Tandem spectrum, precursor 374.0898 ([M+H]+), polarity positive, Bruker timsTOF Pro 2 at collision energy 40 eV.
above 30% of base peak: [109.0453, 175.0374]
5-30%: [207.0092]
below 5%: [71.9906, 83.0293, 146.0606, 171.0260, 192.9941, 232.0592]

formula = C14H14F3N5O2S
smiles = O=C(CSc1nnnn1C1CC1)NCc1ccccc1OC(F)(F)F
